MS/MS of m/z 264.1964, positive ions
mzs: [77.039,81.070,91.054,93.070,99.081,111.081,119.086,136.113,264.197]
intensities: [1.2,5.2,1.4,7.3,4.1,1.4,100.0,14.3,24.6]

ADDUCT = [M+H]+
CANDIDATE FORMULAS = C9H25N7S (-0.3 ppm), C13H26FNO3 (-2.1 ppm), C16H25NO2 (+2.3 ppm), C11H26ClN5 (+5.5 ppm), C9H22FN7O (+8.1 ppm)
FORMULA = C16H25NO2
FRAGMENTS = 136.113 C9H14N+; 119.086 C9H11+; 99.081 C6H11O+; 93.070 C7H9+; 81.070 C6H9+
RDBE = 5
GROUPS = alcohol; secondary amine; benzene ring
SMILES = Cc1cccc(CNC2(CCO)CCOCC2)c1C
NAME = 2-(4-{[(2,3-dimethylphenyl)methyl]amino}oxan-4-yl)ethan-1-ol
INSTRUMENT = Bruker timsTOF Pro 2
COLLISION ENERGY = 20 eV
CCS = 162.5
